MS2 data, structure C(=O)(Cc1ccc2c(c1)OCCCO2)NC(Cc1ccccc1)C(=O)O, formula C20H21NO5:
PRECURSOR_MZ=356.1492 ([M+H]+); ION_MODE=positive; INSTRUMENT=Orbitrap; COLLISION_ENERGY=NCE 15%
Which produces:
**+++ over 30%** 166.086
**++ 5 to 30%** 120.081,356.149,310.144,163.075
